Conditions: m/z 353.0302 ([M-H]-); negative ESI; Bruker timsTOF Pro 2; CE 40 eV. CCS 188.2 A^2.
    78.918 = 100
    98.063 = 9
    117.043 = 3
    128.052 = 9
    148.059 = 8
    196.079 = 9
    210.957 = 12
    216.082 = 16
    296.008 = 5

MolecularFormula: C15H16BrFN2O2
Predicted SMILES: N(C(=O)C1(C(=O)NC)CC1)C1CC1c1ccc(Br)c(F)c1
What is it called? N1-[(1R,2S)-2-(4-bromo-3-fluorophenyl)cyclopropyl]-N'1-methylcyclopropane-1,1-dicarboxamide
